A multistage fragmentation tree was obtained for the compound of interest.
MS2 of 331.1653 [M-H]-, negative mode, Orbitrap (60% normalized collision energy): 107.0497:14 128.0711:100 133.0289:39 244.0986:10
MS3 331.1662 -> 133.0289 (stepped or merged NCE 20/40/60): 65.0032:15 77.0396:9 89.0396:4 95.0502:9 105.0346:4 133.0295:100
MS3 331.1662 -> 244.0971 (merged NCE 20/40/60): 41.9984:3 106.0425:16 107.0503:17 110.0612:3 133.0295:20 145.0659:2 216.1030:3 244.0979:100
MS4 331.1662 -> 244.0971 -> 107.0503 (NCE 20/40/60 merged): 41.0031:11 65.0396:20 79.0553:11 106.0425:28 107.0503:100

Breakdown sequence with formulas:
C18H23N2O4- -(C10H18N2O2)-> C8H5O2-
C18H23N2O4- -(C4H9NO)-> C14H14NO3- -(C7H7NO2)-> C7H7O-
Q: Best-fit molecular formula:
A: C18H24N2O4
Q: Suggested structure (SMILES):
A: c1ccc(CC(=O)N2CCC(C(=O)N3CCOCC3)CC2)cc1O
